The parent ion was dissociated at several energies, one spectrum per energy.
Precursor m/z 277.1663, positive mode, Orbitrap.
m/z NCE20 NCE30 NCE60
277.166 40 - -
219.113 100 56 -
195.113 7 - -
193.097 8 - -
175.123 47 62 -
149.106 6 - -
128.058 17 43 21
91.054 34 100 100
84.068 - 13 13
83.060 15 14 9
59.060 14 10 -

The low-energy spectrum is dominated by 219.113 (C12H15N2O2+), the high-energy spectrum by 91.054 (C7H7+).
1. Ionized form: [M+NH4]+
2. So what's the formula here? C14H17N3O2
3. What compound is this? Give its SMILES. N#CCC1CNCCN1C(=O)OCc1ccccc1
